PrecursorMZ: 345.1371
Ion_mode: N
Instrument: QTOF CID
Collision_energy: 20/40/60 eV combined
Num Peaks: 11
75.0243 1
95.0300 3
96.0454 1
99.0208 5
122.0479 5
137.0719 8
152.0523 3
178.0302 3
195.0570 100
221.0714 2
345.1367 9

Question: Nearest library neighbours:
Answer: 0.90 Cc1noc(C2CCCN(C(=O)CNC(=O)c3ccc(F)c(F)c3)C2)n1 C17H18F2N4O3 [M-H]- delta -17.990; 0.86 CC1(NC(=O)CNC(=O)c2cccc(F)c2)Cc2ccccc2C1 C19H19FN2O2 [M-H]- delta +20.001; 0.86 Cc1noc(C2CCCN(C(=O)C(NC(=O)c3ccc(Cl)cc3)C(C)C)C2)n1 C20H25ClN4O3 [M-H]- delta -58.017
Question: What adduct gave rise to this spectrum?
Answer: [M-H]-
Question: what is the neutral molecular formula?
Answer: C17H19FN4O3
Question: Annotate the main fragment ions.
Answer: 195.0570 C9H8FN2O2-, 152.0523 C8H7FNO-, 137.0719 C7H9N2O-, 122.0479 C6H6N2O-, 95.0300 C6H4F-
Question: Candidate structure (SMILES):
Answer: Cc1noc(C2CCCN(C(=O)CNC(=O)c3cccc(F)c3)C2)n1
